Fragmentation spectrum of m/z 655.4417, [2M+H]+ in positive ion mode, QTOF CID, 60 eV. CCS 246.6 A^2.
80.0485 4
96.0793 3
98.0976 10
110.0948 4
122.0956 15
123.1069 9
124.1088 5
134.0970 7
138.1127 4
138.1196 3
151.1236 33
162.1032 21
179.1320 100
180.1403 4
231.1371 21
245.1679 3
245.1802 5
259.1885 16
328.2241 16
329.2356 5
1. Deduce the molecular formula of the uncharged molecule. C17H25N7
2. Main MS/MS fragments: 328.2241 C17H26N7+, 231.1371 C11H15N6+, 162.1032 C9H12N3+, 98.0976 C6H12N+, 96.0793 C6H10N+, 80.0485 C5H6N+
3. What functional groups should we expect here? tertiary amine; piperidine
4. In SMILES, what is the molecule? n1ccn(CC2CCCCN2Cc2nnc(C3CC3)n2C2CC2)n1
5. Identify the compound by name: 1-[(4,5-dicyclopropyl-4H-1,2,4-triazol-3-yl)methyl]-2-[(1H-1,2,3-triazol-1-yl)methyl]piperidine
